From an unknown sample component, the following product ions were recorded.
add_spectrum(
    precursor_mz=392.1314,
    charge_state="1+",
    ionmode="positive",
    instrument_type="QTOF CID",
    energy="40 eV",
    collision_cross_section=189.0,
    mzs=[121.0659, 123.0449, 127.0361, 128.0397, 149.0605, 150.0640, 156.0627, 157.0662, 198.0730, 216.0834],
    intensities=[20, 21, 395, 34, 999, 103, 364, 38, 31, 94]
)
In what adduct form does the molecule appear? [M+H]+. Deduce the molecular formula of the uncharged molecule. C20H19F2NO5. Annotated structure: O=C(O)CCN(Cc1cccc(F)c1F)C(=O)Cc1ccc2c(c1)OCCO2. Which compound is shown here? 3-{N-[(2,3-difluorophenyl)methyl]-2-(2,3-dihydro-1,4-benzodioxin-6-yl)acetamido}propanoic acid.
